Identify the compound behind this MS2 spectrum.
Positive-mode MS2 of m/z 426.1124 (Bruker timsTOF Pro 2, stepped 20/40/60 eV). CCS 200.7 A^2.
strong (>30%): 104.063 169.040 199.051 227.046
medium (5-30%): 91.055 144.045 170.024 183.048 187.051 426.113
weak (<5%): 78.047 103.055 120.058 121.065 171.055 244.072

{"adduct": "[M+H]+", "formula": "C21H19N3O5S", "smiles": "CS(=O)(=O)CC(NC(=O)Cn1cnc2c(oc3ccccc32)c1=O)c1ccccc1"}
